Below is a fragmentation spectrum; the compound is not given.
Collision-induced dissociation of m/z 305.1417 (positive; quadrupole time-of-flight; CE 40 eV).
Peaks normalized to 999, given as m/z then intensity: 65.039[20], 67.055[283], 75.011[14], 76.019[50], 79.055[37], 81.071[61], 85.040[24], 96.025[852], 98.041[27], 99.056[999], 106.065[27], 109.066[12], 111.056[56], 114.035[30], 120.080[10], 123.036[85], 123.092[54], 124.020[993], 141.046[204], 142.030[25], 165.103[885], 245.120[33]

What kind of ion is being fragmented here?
[M+H]+
Assigned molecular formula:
C15H17FN4O2
Give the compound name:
3-fluoro-N-[(1S,3R)-3-[(5-methyl-1,3,4-oxadiazol-2-yl)methyl]cyclopentyl]pyridine-2-carboxamide
Tentative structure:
c1(F)cccnc1C(=O)NC1CCC(Cc2nnc(C)o2)C1
